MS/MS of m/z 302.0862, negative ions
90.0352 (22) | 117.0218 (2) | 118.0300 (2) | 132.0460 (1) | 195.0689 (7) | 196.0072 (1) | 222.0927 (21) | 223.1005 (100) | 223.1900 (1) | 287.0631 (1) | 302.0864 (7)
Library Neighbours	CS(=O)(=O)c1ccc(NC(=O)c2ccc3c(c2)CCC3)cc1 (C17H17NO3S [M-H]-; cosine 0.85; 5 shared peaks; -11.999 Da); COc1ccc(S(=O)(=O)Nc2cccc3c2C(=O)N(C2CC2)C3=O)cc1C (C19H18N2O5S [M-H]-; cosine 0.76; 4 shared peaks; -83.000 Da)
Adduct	[M-H]-
Neutral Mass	303.0929
Formula	C16H17NO3S
Precursor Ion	C16H16NO3S-
Fragments	223.1005 C15H13NO-, 222.0927 C15H12NO-, 195.0689 C13H9NO-, 90.0352 C6H4N-
Groups	amide; sulfone; benzene ring
Smiles	CCc1ccc(C(=O)Nc2cccc(S(C)(=O)=O)c2)cc1
Instrument	Bruker timsTOF Pro 2
Collision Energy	40 eV
Ccs	177.7
